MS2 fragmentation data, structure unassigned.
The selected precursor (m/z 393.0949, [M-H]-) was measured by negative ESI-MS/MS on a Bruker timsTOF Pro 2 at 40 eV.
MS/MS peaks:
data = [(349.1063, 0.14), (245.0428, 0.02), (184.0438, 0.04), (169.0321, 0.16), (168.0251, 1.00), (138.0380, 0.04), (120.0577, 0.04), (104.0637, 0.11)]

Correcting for [M-H]-, the parent compound comes out at 393.0949 + 1.0073 = 394.1022 Da.
My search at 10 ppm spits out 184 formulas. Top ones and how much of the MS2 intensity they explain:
C18H22N2O4S2 +0.2 ppm, 98%
C10H24ClN4O8P +0.4 ppm, 100%
C16H16F2N6O2S -0.4 ppm, 100%
C12H15N10O4P +1.6 ppm, 100%
C17H20FN4O2PS -1.7 ppm, 100%
NOTE: C18H22N2O4S2 and C12H15N10O4P tie on coverage -> reporting C18H22N2O4S2 (+0.2 ppm, RDBE 9)
Working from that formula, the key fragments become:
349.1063 C17H21N2O2S2-, loss of carbon dioxide (CO2)
184.0438 C8H10NO2S-, loss of C10H11NO2S
168.0251 C8H8O2S-, loss of C10H13N2O2S
138.0380 C7H8NS-, loss of C11H13NO4S
104.0637 C8H8-, loss of C10H13N2O4S2
Identified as Cc1ccc(S(=O)(=O)N2CCN(Cc3csc(C(=O)O)c3)CC2)cc1C (molecular formula C18H22N2O4S2).
